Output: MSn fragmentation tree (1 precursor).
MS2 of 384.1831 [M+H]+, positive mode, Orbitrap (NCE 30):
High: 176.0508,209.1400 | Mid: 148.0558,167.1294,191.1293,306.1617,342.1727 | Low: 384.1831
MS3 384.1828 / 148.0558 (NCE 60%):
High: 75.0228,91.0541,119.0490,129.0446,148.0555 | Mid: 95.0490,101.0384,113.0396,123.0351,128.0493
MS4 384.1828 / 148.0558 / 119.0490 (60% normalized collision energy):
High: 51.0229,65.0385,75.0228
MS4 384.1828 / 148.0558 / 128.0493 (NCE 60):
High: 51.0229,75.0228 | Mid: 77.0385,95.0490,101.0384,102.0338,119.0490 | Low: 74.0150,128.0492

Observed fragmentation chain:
C20H23FN5O2+, minus C11H16N4O2 gives C9H7FN+, minus FH gives C9H6N+
{"formula": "C20H22FN5O2", "smiles": "CC(=O)Nc1cn[nH]c1C1CCCN(C(=O)Cc2c[nH]c3cc(F)ccc23)C1"}
